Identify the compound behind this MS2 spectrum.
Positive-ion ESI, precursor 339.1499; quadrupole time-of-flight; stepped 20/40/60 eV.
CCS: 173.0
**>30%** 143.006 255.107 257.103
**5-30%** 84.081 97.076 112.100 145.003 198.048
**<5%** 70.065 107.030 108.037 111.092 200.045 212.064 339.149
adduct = [M+H]+
formula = C15H20ClFN6
smiles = CC(c1nnnn1C)N1CCN(Cc2ccc(F)cc2Cl)CC1
